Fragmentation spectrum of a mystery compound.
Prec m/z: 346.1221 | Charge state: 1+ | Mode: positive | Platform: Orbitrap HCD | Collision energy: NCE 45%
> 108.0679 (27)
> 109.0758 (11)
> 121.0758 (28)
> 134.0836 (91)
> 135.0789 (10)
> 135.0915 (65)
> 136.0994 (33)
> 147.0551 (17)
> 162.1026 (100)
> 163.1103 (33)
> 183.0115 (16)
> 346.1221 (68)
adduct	[M+H]+
formula	C17H19N3O3S
smiles	CC(=O)c1ccc(S(=O)(=O)N2CCn3nc(C4CC4)cc3C2)cc1
